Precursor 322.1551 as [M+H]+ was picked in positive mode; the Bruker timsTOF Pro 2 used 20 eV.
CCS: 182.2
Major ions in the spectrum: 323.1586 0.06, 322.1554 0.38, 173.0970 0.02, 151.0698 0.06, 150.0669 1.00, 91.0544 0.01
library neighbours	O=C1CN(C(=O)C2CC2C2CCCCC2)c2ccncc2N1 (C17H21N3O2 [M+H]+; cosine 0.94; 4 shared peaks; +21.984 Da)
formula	C19H19N3O2
fragments	150.0669 C7H8N3O+
smiles	O=C1CN(C(=O)CC2CC(c3ccccc3)C2)c2ccncc2N1
